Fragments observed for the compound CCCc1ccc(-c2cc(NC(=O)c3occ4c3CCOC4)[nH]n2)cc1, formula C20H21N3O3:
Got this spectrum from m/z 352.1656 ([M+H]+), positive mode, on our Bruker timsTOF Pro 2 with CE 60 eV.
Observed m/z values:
High (30-100%): [121.0288 186.0669]
Mid (5-30%): [77.0392 91.0547 95.0494 116.0504 118.0654 131.0618 151.0395 199.0742 206.0857 233.0942 247.1097 249.1336 276.1510]
